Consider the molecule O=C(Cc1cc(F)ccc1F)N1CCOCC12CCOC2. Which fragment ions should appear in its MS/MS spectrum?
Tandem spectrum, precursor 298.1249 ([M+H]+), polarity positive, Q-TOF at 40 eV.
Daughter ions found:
83.0497 12 C5H7O+
96.0813 5 C6H10N+
114.0918 9 C6H12NO+
116.0709 6 C5H10NO2+
126.0918 12 C7H12NO+
127.0359 100 C7H5F2+
144.1023 15 C7H14NO2+
298.1257 8 C15H18F2NO3+
Collision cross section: 160.9
